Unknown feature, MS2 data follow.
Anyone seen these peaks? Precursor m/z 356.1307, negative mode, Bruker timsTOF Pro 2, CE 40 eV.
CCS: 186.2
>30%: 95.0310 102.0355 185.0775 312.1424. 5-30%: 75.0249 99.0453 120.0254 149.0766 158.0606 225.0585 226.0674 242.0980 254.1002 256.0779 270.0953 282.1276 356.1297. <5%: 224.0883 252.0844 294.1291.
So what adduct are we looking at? [M-H]-
What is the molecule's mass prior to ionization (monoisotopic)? 357.1376
Looking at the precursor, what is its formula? C20H19FNO4-
Losses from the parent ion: CO2 (carbon dioxide) to 312.1424
What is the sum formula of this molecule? C20H20FNO4
Best-matching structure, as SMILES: CC1CC(C(=O)NC(c2ccccc2)c2cccc(F)c2)OC1C(=O)O
